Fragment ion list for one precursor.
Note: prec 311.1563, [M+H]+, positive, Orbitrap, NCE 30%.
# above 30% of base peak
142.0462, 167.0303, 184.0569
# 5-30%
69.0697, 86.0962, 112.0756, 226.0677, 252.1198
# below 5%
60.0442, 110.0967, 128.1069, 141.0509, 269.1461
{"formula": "C16H20F2N2O2", "smiles": "CC(=O)NC(CC(=O)NC1CCCC1)c1c(F)cccc1F"}
